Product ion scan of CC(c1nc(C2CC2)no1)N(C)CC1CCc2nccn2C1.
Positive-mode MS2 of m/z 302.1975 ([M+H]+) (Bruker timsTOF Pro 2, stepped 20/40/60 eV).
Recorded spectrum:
strong (>30%): 192.1505 [C11H18N3+] 302.1981 [C16H24N5O+]
medium (5-30%): 72.0810 [C4H10N+] 95.0607 [C5H7N2+] 110.0968 [C7H12N+] 119.0608 [C7H7N2+] 121.0768 [C7H9N2+] 135.0924 [C8H11N2+]
weak (<5%): 70.0653 [C4H8N+] 81.0448 [C4H5N2+] 82.0523 [C4H6N2+] 107.0607 [C6H7N2+] 133.0766 [C8H9N2+] 161.1083 [C10H13N2+] 180.1137 [C9H14N3O+]
Collision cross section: 170.2
